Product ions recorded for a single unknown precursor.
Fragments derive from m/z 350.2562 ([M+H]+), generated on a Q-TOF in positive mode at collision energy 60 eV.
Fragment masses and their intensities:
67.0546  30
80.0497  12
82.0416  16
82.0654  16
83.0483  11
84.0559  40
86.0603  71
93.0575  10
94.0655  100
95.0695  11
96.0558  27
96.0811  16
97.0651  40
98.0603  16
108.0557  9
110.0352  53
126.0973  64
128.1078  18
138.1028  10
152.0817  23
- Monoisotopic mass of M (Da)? 349.2478
- Formula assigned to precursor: C18H32N5O2+
- Major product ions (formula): 152.0817 C7H10N3O+, 110.0352 C4H4N3O+, 97.0651 C6H9O+, 96.0558 C4H6N3+, 94.0655 C6H8N+, 86.0603 C4H8NO+, 84.0559 C3H6N3+, 67.0546 C5H7+
- What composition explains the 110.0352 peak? C4H4N3O+
- Identify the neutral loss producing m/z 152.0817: C11H22N2O
- Assigned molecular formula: C18H31N5O2
- How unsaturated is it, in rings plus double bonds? 6
- Moieties: methoxy; tertiary amine; pyrrolidine; pyrazole
- Proposed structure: N(C(=O)CN1CC(OC)CC1CN1CCCC1)=c1cc[nH]n1CCC
